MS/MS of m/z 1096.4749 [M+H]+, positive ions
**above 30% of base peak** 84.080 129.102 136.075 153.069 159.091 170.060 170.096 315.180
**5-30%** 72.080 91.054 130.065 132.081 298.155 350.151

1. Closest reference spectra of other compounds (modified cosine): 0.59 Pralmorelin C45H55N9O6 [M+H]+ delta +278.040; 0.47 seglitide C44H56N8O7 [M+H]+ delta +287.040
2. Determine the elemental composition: C54H69N11O10S2
3. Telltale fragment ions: 159.091 = tryptophan immonium, 136.075 = tyrosine immonium, 130.065 = indolylmethyl (quinolinium), 91.054 = benzyl/tropylium
4. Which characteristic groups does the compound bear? amide; lactam; phenol; alcohol; primary amine; benzene ring; indole
5. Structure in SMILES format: CC(C)C1NC(=O)C(CCCCN)NC(=O)C(Cc2c[nH]c3ccccc23)NC(=O)C(Cc2ccc(O)cc2)NC(=O)C(NC(=O)C(N)Cc2ccc3ccccc3c2)CSSCC(C(=O)NC(C(N)=O)C(C)O)NC1=O
6. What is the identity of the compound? Lanreotide
7. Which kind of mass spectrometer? Orbitrap ID-X
8. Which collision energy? merged NCE 20/30/60
